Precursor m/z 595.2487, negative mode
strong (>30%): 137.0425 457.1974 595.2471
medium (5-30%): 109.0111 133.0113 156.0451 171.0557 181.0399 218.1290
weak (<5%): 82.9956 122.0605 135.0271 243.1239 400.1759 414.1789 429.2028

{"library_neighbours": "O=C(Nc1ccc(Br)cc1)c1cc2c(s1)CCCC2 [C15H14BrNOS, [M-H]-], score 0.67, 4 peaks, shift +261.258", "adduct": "[M-H]-", "neutral_mass": "596.2570", "formula": "C33H36N6O3S", "fragments": "429.2028 C24H25N6O2-, 218.1290 C12H16N3O-, 109.0111 C6H5S-", "instrument": "Orbitrap ID-X", "collision_energy": "NCE 20/45/60 merged"}
